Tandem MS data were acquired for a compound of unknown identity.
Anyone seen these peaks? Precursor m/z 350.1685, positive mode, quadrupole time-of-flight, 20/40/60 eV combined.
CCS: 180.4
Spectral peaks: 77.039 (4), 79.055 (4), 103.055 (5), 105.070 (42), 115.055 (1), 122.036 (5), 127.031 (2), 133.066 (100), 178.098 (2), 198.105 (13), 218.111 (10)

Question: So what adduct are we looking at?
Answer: [M+H]+
Question: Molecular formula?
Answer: C18H21F2N3O2
Question: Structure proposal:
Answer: O1CCC(NC(=O)c2cnn(CC(C)C)c2C(F)F)c2ccccc21
Question: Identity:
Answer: 5-(difluoromethyl)-N-(3,4-dihydro-2H-1-benzopyran-4-yl)-1-(2-methylpropyl)-1H-pyrazole-4-carboxamide
